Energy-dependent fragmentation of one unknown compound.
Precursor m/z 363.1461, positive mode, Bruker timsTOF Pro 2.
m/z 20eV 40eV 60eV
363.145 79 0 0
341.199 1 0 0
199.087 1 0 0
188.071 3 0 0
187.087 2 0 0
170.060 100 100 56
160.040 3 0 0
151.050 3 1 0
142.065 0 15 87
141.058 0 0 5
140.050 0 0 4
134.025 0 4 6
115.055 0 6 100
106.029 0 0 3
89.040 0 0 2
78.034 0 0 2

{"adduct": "[M+H]+", "fragments": "170.060 C11H8NO+; 142.065 C10H8N+", "formula": "C20H18N4O3", "smiles": "Cc1ccc2cccc(C(=O)N3CC4CC3C4c3ocnc3C(N)=O)c2n1", "name": "5-[2-(2-methylquinoline-8-carbonyl)-2-azabicyclo[2.1.1]hexan-5-yl]-1,3-oxazole-4-carboxamide"}
